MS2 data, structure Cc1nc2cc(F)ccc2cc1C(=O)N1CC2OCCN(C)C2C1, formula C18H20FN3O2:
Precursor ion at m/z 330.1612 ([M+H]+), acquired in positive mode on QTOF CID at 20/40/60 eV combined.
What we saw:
(112.076,4) (C6H10NO+)
(133.045,40)
(139.087,2) (C7H11N2O+)
(140.050,2) (C10H6N+)
(146.040,3) (C9H5FN+)
(159.048,2) (C10H6FN+)
(160.056,65) (C10H7FN+)
(162.071,8) (C10H9FN+)
(188.051,46) (C11H7FNO+)
(190.067,45) (C11H9FNO+)
(330.162,100) (C18H21FN3O2+)
CCS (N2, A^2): 177.9
